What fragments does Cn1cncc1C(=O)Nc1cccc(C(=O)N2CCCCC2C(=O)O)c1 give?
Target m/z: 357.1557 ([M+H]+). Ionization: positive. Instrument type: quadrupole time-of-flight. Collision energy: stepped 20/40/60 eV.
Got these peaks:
(84.081,42) <C5H10N+> | (109.040,400) <C5H5N2O+> | (131.061,43) <C8H7N2+> | (146.024,54) <C8H4NO2+> | (159.056,59) <C9H7N2O+> | (173.072,76) <C10H9N2O+> | (200.083,122) <C11H10N3O+> | (228.078,1000) <C12H10N3O2+> | (246.089,182) | (311.152,58) <C17H19N4O2+> | (357.157,381) <C18H21N4O4+>
Collision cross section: 183.8
